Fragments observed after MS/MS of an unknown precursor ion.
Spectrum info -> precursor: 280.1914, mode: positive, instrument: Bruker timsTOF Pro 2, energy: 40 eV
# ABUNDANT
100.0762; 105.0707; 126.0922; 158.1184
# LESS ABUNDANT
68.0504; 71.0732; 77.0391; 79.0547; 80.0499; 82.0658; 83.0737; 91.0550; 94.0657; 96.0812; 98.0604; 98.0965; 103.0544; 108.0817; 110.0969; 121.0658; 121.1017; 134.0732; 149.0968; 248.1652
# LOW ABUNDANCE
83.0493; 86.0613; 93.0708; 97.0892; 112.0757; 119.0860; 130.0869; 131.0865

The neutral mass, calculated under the [M+H]+ assumption, is 280.1914 - 1.0073 = 279.1841 Da.
Got 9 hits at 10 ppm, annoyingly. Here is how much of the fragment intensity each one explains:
C9H25N7OS 0.0 ppm, 62%
C16H25NO3 +2.4 ppm, 100%
C10H26N5O2P +6.1 ppm, 63%
C9H22FN7O2 +8.0 ppm, 69%
Fragments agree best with C16H25NO3, which has 5 rings plus double bonds and a +2.4 ppm error.
MS2 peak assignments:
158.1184 C8H16NO2+, loss of C8H10O
149.0968 C10H13O+, loss of C6H13NO2
126.0922 C7H12NO+, loss of C9H14O2
108.0817 C7H10N+, loss of C9H16O3
105.0707 C8H9+, loss of C8H17NO3
100.0762 C5H10NO+, loss of C11H16O2
96.0812 C6H10N+, loss of C10H16O3
Fragment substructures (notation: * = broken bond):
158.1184 *CCN1CC(OC)CC1CO
149.0968 *CCOc1cc(C)ccc1C
105.0707 *c1cc(C)ccc1C
Hence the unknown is COC1CC(CO)N(CCOc2cc(C)ccc2C)C1, corresponding to C16H25NO3.
